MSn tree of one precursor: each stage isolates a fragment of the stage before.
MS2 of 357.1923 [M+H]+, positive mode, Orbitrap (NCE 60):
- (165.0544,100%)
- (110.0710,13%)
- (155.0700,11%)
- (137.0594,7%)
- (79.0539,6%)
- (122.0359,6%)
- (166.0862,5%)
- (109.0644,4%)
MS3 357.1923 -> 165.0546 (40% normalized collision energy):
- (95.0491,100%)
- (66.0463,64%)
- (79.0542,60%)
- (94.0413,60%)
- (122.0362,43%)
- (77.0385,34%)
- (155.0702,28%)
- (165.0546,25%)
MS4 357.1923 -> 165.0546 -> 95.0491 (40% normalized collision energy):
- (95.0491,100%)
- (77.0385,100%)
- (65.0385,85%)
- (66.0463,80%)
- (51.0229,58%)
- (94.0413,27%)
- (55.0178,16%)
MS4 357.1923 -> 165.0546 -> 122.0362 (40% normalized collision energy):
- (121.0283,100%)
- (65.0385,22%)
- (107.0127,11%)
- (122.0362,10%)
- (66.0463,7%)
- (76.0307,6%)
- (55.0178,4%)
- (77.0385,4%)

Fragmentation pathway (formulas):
C19H25N4O3+ -(C10H16N4)-> C9H9O3+ -(C3H2O2)-> C6H7O+
C19H25N4O3+ -(C10H16N4)-> C9H9O3+ -(C2H3O)-> C7H6O2+
- MolecularFormula: C19H24N4O3
- Can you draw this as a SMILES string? COc1ccc(C(=O)N2CCC(Nc3ccnc(C)n3)CC2)cc1OC
